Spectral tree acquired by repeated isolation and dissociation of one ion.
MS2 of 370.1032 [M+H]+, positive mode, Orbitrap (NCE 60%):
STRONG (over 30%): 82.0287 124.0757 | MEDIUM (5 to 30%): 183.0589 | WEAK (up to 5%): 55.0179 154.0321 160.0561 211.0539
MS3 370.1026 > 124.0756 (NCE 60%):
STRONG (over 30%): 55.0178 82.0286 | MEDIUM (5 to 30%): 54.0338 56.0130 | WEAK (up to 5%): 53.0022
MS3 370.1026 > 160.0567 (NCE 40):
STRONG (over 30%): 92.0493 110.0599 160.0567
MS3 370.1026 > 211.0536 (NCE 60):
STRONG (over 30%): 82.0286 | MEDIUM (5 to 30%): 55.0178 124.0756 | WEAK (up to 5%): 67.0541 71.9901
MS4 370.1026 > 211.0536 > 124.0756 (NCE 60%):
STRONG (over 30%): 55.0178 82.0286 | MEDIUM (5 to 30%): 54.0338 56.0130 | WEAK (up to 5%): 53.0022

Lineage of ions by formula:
C16H18F2N3O3S+ -(C9H8F2N2O2S)-> C7H10NO+
C16H18F2N3O3S+ -(C9H10N2O2S)-> C7H8F2NO+
C16H18F2N3O3S+ -(C7H7F2NO)-> C9H11N2O2S+ -(C2HNOS)-> C7H10NO+
1. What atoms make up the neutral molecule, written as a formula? C16H17F2N3O3S
2. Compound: MMP-9-IN-1
3. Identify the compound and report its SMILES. CCCc1cc(=O)[nH]c(SCC(=O)Nc2ccc(OC(F)F)cc2)n1
